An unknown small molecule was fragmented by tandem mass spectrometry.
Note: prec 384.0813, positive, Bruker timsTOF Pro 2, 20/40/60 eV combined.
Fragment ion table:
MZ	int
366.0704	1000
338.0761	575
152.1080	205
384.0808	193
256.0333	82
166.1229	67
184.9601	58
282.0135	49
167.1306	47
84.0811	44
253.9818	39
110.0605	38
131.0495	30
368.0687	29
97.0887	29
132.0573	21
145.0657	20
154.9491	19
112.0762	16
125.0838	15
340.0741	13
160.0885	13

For [M+H]+ the neutral molecule weighs 384.0813 - 1.0073 = 383.0740.
Allowing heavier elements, C17H22BrNO4 fits at +2.1 ppm (RDBE 7).
Taking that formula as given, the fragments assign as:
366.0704 C17H21BrNO3+, loss of water (H2O)
338.0761 C16H21BrNO2+, loss of formic acid (or H2O + CO) (CH2O2)
282.0135 C12H13BrNO2+, loss of C5H10O2
256.0333 C11H15BrNO+, loss of C6H8O3
184.9601 C7H6BrO+, loss of C10H17NO3
167.1306 C10H17NO+, loss of C7H6BrO3
166.1229 C10H16NO+, loss of C7H7BrO3
152.1080 C9H14NO+, loss of C8H9BrO3
84.0811 C5H10N+, loss of C12H13BrO4; tetrahydropyridinium (piperidine type)
Substructure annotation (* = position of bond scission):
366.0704 *C(=O)CC(C)CC(=O)N1CCC(Oc2cccc(Br)c2)CC1
338.0761 *CC(C)CC(=O)N1CCC(Oc2cccc(Br)c2)CC1
282.0135 *C(=O)N1CCC(Oc2cccc(Br)c2)CC1
256.0333 *N1CCC(Oc2cccc(Br)c2)CC1
All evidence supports C17H22BrNO4 with the connectivity CC(CC(=O)O)CC(=O)N1CCC(Oc2cccc(Br)c2)CC1.
Alternative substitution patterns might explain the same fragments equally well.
